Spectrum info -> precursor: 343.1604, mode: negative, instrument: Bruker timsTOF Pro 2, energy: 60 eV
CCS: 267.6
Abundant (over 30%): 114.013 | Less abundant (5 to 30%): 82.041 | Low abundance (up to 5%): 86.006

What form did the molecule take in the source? [M-H]-. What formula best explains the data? C18H24N4OS. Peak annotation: 114.013 C3H4N3S-, 82.041 C3H4N3-. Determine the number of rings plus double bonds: 9. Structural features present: amide; thioether; benzene ring; pyrrolidine. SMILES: Cc1cc(C)cc(C2CCCN2C(=O)CCSc2nnc(C)[nH]2)c1.
